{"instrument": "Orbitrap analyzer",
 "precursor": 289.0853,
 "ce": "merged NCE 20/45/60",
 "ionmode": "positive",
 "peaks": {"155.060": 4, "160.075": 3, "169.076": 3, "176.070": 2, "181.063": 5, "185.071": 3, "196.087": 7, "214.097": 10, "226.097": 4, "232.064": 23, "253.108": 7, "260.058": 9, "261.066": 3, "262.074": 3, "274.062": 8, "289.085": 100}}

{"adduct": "[M+H]+", "fragments": "274.062 C13H11ClN4O+; 260.058 C13H11ClN3O+; 232.064 C12H11ClN3+", "formula": "C14H13ClN4O", "groups": "lactam, aniline nitrogen, benzene ring, pyrimidine, aryl chloride", "smiles": "Cc1ccc2c(c1)C(=O)N(C)c1cnc(Cl)nc1N2C"}
